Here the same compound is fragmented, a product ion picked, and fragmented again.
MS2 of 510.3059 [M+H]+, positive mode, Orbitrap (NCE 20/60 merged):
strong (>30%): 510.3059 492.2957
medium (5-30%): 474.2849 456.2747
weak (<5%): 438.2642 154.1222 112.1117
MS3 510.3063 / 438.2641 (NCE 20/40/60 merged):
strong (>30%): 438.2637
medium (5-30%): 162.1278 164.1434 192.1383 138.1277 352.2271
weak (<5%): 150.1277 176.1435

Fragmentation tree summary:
C27H44NO8+, minus H8O4 gives C27H36NO4+
Q: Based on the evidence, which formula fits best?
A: C27H43NO8
Q: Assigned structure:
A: CC1CCC2N(C1)CC1C(C(O)C(O)C3(O)C1CC14OC5(O)C(O)CCC1(C)C5CC(O)C34)C2(C)O
Q: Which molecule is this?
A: Germine
Q: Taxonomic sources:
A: Veratrum dahuricum, Veratrum album, Veratrum viride, Veratrum taliense
